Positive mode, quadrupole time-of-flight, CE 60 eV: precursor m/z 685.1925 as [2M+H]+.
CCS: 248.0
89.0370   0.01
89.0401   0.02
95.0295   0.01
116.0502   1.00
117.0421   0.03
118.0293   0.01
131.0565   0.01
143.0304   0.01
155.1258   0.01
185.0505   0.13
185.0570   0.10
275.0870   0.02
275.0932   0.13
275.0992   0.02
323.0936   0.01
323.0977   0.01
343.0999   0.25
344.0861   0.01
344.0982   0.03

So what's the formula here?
C17H12F2N4O2
Structure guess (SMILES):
N#Cc1cccc(CNc2nnc(-c3cccc(OC(F)F)c3)o2)c1
